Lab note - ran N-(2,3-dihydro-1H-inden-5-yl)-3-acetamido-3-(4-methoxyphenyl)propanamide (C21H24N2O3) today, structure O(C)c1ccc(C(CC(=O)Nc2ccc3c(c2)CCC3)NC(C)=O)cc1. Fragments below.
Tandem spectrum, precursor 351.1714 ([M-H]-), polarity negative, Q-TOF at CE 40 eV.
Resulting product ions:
tall (> 30 %)	132.082
medium (5–30 %)	130.066 276.102
